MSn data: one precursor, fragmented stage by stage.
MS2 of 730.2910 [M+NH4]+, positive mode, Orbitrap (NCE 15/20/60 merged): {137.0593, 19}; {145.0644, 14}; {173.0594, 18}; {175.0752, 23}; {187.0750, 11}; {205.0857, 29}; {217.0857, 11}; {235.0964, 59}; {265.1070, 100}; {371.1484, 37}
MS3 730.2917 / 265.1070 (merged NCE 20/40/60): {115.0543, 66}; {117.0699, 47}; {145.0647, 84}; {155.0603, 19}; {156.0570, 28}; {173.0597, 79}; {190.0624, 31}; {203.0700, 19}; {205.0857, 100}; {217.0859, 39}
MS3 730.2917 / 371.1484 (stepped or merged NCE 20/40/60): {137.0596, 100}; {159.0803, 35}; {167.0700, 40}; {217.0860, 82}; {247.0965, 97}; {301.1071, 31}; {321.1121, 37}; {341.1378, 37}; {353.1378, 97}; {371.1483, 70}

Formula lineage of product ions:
C33H48NO17+, minus C19H31NO12 gives C14H17O5+
C33H48NO17+, minus C12H25NO11 gives C21H23O6+
Q: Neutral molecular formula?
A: C33H44O17
Q: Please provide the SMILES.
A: COc1cc(C2OCC3C(c4cc(OC)c(OC5OC(CO)C(O)C(O)C5O)c(OC)c4)OCC23)ccc1OC1OC(CO)C(O)C(O)C1O
Q: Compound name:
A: (+)-Medioresinol Di-O-
Q: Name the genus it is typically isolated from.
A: Eleutherococcus
